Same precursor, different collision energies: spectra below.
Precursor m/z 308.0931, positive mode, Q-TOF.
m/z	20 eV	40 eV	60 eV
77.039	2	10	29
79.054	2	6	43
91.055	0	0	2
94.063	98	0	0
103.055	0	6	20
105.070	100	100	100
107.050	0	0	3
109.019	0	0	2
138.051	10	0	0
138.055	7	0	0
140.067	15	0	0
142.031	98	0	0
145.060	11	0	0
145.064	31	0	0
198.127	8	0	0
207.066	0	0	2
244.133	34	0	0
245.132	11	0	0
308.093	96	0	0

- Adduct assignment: [M+Na]+
- Which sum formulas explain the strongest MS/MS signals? 142.031 C6H8NOS+, 140.067 C5H11NNaO2+, 105.070 C8H9+, 103.055 C8H7+, 94.063 C4H9NNa+, 79.054 C6H7+, 77.039 C6H5+
- Write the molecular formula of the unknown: C13H19NO4S
- Enter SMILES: CCCN(CC(=O)O)S(=O)(=O)Cc1ccc(C)cc1
